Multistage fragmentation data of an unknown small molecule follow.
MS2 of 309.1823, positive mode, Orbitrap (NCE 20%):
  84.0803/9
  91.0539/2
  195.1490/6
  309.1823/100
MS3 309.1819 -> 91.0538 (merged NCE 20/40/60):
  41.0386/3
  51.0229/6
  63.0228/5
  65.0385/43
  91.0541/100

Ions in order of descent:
C17H21N6+ -(C10H14N6)-> C7H7+
- So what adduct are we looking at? [M+H]+
- Molecular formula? C17H20N6
- SMILES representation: CC1CCN(c2ncnc3c2nnn3Cc2ccccc2)CC1
